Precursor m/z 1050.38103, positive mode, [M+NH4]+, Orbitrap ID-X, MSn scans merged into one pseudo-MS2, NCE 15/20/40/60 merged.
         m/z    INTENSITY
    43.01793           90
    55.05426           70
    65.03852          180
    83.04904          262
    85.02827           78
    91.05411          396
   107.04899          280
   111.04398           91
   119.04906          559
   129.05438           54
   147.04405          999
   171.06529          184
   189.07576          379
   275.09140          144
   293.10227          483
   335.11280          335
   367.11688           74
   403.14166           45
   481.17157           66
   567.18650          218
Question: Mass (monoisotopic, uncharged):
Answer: 1032.3475
Question: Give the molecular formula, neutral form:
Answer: C49H60O24
Question: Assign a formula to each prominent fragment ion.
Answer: 147.04405 C9H7O2+, 119.04906 C8H7O+, 91.05411 C7H7+
Question: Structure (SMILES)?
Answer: CC(=O)OC1C(C)OC(OC2C(C)OC(OC3C(C)OC(c4c(O)cc(OC5OC(CO)C(O)C5O)c(C(=O)CCc5ccc(O)cc5)c4O)C(O)C3O)C(O)C2OC(=O)C=Cc2ccc(O)cc2)C(O)C1O
